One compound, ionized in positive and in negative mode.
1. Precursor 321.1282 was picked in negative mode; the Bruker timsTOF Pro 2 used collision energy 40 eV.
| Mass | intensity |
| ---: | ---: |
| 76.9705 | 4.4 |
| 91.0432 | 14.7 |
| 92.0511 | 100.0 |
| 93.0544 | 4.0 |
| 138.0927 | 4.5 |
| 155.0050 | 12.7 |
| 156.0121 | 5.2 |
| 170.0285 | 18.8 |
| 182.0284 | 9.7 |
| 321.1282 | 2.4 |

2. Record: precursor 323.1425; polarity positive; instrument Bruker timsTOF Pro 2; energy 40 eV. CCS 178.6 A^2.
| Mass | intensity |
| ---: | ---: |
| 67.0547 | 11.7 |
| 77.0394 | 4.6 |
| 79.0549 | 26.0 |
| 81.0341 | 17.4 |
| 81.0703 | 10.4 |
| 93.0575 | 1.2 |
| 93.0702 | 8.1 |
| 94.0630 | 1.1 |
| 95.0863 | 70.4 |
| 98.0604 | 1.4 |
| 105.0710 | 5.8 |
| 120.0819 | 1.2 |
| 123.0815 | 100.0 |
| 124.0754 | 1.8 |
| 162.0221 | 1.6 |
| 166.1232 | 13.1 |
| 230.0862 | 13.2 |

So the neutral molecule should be 322.1355 from 321.1282 as [M-H]-, 322.1352 from 323.1425 as [M+H]+.
Best-fit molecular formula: C16H22N2O3S
Note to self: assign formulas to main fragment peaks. from the [M+H]+ precursor, 230.0862 C10H16NO3S+, 123.0815 C8H11O+, 95.0863 C7H11+, 81.0341 C5H5O+, 79.0549 C6H7+
Compound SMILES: O=C(NCCS(=O)(=O)Nc1ccccc1)C1C2CCCCC21
